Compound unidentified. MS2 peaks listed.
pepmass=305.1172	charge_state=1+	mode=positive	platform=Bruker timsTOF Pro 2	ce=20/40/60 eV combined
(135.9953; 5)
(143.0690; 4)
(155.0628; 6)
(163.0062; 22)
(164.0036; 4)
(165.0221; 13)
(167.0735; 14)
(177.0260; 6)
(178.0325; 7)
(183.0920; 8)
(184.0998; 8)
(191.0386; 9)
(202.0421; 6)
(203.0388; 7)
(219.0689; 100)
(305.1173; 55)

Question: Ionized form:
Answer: [M+H]+
Question: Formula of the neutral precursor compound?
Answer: C15H17ClN4O
Question: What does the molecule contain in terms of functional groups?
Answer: aniline nitrogen, nitrile, urea, benzene ring, piperidine, aryl chloride
Question: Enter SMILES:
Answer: C1CC(N2CCNC2=O)CN(c2ccc(Cl)cc2C#N)C1
